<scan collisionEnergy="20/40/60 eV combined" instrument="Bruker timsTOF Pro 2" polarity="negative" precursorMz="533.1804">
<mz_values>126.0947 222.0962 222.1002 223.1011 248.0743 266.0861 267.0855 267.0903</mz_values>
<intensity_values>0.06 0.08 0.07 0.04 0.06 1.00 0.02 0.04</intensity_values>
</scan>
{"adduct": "[2M-H]-", "formula": "C13H17NO3S", "groups": "carboxylic acid; amide; thiophene", "smiles": "N(Cc1ccsc1)C(=O)C1CCCC(C(=O)O)C1"}
